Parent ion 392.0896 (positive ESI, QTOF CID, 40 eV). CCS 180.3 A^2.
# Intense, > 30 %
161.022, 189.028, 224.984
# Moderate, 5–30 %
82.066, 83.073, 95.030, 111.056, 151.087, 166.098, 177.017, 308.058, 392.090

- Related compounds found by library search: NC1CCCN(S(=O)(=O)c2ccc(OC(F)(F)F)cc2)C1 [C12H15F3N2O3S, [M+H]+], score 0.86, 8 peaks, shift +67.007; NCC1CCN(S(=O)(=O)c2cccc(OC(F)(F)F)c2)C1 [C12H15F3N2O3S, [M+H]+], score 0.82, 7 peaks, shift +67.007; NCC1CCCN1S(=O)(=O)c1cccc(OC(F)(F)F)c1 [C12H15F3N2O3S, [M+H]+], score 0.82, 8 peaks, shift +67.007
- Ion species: [M+H]+
- Uncharged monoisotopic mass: 391.0814
- What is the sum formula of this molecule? C15H16F3N3O4S
- Elemental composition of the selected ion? C15H17F3N3O4S+
- SMILES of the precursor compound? Cc1noc(C2CCCN(S(=O)(=O)c3ccc(OC(F)(F)F)cc3)C2)n1
- Give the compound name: 3-(3-methyl-1,2,4-oxadiazol-5-yl)-1-[4-(trifluoromethoxy)benzenesulfonyl]piperidine
